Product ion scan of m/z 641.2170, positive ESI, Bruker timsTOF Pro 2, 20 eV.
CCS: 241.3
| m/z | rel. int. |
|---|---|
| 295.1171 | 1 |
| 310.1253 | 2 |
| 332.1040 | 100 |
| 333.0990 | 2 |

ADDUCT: [2M+Na]+
FORMULA: C14H19N3O3S
